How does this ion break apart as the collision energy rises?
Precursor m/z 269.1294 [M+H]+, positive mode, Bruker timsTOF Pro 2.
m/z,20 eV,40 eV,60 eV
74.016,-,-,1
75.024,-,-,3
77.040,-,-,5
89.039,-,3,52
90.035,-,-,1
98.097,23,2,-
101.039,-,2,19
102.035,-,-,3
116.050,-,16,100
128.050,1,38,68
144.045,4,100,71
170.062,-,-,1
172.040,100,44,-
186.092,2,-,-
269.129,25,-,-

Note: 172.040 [C10H6NO2+] is the top peak at low CE, replaced by 116.050 [C8H6N+] once the energy is high.
Neutral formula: C16H16N2O2. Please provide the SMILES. c1(C(=O)N(CC=C)CC=C)c(O)cnc2ccccc12.
